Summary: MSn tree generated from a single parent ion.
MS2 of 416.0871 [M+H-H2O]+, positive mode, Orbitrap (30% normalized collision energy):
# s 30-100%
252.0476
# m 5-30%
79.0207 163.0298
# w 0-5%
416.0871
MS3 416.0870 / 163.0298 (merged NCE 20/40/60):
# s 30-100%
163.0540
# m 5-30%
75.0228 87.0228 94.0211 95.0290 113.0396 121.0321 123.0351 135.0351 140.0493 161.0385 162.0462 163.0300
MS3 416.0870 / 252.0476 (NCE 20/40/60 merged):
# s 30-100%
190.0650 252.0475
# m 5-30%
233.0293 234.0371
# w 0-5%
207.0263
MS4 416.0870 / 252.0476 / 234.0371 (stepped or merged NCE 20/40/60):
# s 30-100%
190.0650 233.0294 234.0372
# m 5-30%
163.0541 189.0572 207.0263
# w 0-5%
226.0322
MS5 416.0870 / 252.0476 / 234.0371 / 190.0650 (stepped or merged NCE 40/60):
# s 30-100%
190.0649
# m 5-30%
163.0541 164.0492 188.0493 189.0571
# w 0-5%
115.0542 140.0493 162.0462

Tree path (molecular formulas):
C23H15FN3O2S+, minus C15H11NOS gives C8H4FN2O+
C23H15FN3O2S+, minus C8H5FN2O gives C15H10NOS+, minus H2O gives C15H8NS+, minus CS gives C14H8N+
1. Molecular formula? C23H16FN3O3S
2. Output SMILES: O=C(CSc1nnc(-c2cccc(F)c2)o1)Nc1ccccc1C(=O)c1ccccc1
